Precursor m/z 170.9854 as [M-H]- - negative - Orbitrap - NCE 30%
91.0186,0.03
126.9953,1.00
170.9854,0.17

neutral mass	171.9927
candidate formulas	C7H5ClO3 (-0.3 ppm), C6H5O4P (+0.8 ppm), C5H7ClF2S (+1.0 ppm), C5HFN2O4 (+3.7 ppm)
formula	C7H5ClO3
neutral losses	CO2 (carbon dioxide) to 126.9953
rdbe	5
groups	carboxylic acid; phenol; benzene ring; aryl chloride
smiles	O=C(O)c1ccc(Cl)cc1O
name	4-Chlorosalicylic acid
